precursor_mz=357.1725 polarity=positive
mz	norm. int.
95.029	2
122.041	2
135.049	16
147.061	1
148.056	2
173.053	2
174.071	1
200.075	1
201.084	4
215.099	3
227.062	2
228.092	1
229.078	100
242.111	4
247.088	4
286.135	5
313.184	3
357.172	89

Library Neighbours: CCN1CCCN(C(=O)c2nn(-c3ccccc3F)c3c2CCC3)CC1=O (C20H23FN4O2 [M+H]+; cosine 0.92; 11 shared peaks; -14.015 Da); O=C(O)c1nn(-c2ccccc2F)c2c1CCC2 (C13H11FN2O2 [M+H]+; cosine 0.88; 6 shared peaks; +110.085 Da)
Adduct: [M+H]+
Formula: C19H21FN4O2
Smiles: C1C(=O)N(C)CCCN1C(=O)c1nn(-c2ccccc2F)c2c1CCC2
Instrument: Bruker timsTOF Pro 2
Collision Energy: 20/40/60 eV combined
Ccs: 181.7
